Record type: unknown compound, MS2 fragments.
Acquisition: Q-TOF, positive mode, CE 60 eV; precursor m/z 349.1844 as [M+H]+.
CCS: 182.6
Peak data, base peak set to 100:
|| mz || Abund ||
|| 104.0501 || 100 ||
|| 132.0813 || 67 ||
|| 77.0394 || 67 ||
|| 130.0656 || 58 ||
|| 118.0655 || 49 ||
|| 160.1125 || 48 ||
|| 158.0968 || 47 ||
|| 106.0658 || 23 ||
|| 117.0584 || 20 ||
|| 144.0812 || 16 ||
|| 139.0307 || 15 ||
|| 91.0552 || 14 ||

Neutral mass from [M+H]+: 349.1844 - 1.0073 = 348.1771 Da.
Mass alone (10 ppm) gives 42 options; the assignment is C18H22F2N4O, error +2.7 ppm, RDBE 9.
Diagnostic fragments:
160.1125 C11H14N+, loss of C7H9F2N3O
158.0968 C11H12N+, loss of C7H11F2N3O
132.0813 C9H10N+, loss of C9H13F2N3O
130.0656 C9H8N+, loss of C9H15F2N3O
118.0655 C8H8N+, loss of C10H15F2N3O
Fragment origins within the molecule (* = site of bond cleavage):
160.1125 *C1CCCN(c2ccccc2)C1
158.0968 *C1CCCN(c2ccccc2)C1
Candidate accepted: CN(C(=O)c1ccnn1CC(F)F)C1CCCN(c2ccccc2)C1, C18H22F2N4O.
